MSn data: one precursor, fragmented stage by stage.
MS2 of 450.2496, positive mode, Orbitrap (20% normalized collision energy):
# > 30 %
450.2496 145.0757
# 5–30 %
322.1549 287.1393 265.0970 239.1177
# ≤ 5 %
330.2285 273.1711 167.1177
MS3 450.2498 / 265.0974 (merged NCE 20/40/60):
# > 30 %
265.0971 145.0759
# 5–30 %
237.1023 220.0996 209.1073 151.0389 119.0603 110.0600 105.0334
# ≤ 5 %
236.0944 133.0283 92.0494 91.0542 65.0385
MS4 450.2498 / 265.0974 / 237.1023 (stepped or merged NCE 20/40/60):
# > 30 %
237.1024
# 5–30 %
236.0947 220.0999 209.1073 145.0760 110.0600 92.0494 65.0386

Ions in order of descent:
C25H32N5O3+, minus C9H19N3O gives C16H13N2O2+, minus CO gives C15H13N2O+
Adduct: [M+H]+
Formula: C25H31N5O3
Smiles: Cc1ccc2nc(COc3ccccc3C(=O)NCCCN3CCCC(C(N)=O)C3)cn2c1
